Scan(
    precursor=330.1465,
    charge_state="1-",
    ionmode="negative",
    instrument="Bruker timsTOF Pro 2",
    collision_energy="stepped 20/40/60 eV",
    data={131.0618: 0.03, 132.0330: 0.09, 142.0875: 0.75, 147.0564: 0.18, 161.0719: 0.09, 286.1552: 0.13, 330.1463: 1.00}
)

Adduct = [M-H]-
Formula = C17H21N3O4
Precursor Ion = C17H20N3O4-
Rdbe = 9
Smiles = Cn1c(=O)n(CC(=O)NC2(C(=O)O)CCCCC2)c2ccccc21
